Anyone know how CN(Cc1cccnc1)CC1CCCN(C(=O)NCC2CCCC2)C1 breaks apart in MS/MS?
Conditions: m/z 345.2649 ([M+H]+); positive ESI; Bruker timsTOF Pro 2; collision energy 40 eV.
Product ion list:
92.0498:1000
98.0968:677
187.1239:489
94.0656:455
135.0920:359
153.1028:273
127.1237:203
220.1809:159
246.1605:115
96.0812:110
84.0811:80
223.1814:66
CCS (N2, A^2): 187.0
